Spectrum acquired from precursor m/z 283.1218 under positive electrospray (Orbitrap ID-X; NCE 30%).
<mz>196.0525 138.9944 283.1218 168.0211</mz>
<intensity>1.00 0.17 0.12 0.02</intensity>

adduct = [M+H]+
formula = C14H19ClN2O2
smiles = O=C(NCCCN1CCOCC1)c1ccc(Cl)cc1
name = Eprobemide
